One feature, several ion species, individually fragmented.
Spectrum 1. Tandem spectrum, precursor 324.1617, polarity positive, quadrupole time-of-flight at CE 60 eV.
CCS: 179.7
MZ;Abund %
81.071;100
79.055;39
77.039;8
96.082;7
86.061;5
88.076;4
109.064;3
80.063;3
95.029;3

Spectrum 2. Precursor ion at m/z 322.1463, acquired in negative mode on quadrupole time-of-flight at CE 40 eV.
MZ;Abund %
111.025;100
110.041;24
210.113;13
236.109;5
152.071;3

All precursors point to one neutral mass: 323.1544 from 324.1617 as [M+H]+, 323.1536 from 322.1463 as [M-H]-.
- Top-ranked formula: C17H22FNO4
- Fragmentation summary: from the [M+H]+ precursor, 96.082 C6H10N+, 86.061 C4H8NO+, 81.071 C6H9+, 79.055 C6H7+, 77.039 C6H5+
- Name: 4-[2-(4-fluorophenoxy)-2-methylpropanamido]cyclohexane-1-carboxylic acid
- Predicted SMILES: CC(C)(Oc1ccc(F)cc1)C(=O)NC1CCC(C(=O)O)CC1
